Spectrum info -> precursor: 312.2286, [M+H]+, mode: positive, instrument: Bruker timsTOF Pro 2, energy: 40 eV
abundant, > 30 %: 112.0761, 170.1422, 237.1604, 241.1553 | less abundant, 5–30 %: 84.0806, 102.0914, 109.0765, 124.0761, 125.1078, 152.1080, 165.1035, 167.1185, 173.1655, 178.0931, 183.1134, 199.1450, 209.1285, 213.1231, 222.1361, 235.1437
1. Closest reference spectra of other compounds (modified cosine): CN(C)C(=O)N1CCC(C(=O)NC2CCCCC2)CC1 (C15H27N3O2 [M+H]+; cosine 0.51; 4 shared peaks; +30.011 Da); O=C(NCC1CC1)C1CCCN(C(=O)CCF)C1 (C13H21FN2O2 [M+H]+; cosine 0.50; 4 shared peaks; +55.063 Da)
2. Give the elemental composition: C16H29N3O3
3. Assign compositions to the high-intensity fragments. 241.1553 C12H21N2O3+; 237.1604 C13H21N2O2+; 213.1231 C10H17N2O3+; 199.1450 C10H19N2O2+; 170.1422 C9H18N2O+; 125.1078 C7H13N2+; 124.0761 C7H10NO+; 112.0761 C6H10NO+
4. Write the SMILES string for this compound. CCC1CN(C(=O)C2(C(=O)NC)CCC2)CCN1CCOC
